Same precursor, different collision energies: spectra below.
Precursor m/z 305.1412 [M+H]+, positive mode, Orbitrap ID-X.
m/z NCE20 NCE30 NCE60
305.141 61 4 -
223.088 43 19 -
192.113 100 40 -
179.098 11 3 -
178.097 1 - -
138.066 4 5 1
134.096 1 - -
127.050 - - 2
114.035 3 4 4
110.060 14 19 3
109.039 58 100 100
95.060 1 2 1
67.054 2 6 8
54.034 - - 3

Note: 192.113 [C10H14N3O+] is the top peak at low CE, replaced by 109.039 [C5H5N2O+] once the energy is high.
- Key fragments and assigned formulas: 223.088 C11H12FN2O2+, 192.113 C10H14N3O+, 179.098 C10H12FN2+, 110.060 C6H8NO+, 109.039 C5H5N2O+
- Which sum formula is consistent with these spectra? C15H17FN4O2
- Proposed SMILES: Cn1nccc1C(=O)N1CCC(COc2ccc(F)cn2)C1
